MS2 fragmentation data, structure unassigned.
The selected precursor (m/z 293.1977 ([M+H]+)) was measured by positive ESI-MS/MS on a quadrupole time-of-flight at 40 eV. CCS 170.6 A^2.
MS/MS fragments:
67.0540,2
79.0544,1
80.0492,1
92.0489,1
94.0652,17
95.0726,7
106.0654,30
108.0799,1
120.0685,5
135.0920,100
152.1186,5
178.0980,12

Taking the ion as [M+H]+, the neutral mass is 293.1977 - 1.0073 = 292.1904 Da.
10 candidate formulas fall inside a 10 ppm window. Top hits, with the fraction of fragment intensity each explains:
C8H24N10S -0.6 ppm, 19%
C15H24N4O2 +1.7 ppm, 100%
C8H21FN10O +7.0 ppm, 28%
Formula C15H24N4O2 matches the most product ion signal (+1.7 ppm, 6 rings plus double bonds).
Proposed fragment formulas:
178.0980 C9H12N3O+, loss of C6H13NO
135.0920 C8H11N2+, loss of C7H14N2O2
106.0654 C7H8N+, loss of C8H17N3O2
95.0726 C6H9N+, loss of C9H16N3O2
94.0652 C6H8N+, loss of C9H17N3O2
Proposed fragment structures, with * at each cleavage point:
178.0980 *C(=O)NCc1cccc(N(C)C)n1
135.0920 *Cc1cccc(N(C)C)n1
94.0652 *Cc1cccc(*)n1
All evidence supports C15H24N4O2 with the connectivity COCC(NC(=O)NCc1cccc(N(C)C)n1)C1CC1.
